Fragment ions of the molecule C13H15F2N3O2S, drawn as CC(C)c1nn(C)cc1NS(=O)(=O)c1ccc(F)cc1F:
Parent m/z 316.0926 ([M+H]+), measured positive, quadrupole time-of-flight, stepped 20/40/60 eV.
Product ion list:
83.0601;9%(C4H7N2+)  96.0556;22%(C4H6N3+)  110.0715;16%  111.0791;35%  124.0872;17%(C6H10N3+)  138.1028;16%(C7H12N3+)  139.1101;13%  316.0933;100%(C13H16F2N3O2S+)
Ion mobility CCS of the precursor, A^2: 169.7
